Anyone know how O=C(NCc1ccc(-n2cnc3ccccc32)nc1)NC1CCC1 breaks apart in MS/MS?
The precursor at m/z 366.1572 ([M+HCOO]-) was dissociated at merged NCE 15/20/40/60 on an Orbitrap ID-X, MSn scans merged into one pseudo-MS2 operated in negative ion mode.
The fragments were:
s [above 30% of base peak]: [44.998; 117.046]
m [5-30%]: [194.072; 223.099; 320.152; 366.157]
w [below 5%]: [249.078]
